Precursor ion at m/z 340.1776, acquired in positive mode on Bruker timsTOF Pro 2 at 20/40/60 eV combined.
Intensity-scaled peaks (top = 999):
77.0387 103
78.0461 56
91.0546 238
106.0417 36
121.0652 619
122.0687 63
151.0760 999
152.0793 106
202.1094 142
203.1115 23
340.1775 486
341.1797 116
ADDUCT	[M+H]+
FORMULA	C18H21N5O2
SMILES	n1cc(NCc2ccc(OC)cc2OC)nc(-n2nc(C)cc2C)c1
